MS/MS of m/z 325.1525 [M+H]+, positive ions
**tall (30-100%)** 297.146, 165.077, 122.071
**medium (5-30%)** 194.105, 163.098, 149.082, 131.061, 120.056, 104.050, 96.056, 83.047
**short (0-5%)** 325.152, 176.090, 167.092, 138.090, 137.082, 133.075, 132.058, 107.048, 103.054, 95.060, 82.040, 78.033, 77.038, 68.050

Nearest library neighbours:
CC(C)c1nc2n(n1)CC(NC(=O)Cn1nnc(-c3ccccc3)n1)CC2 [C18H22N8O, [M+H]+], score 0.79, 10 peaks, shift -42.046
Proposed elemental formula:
C15H16N8O
Diagnostic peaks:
77.038 = phenyl
What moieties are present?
amide, benzene ring
SMILES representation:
O=C(Cn1nnc(-c2ccccc2)n1)NC1CCc2ncnn2C1
Instrument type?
Bruker timsTOF Pro 2
Energy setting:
stepped 20/40/60 eV
CCS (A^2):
168.5
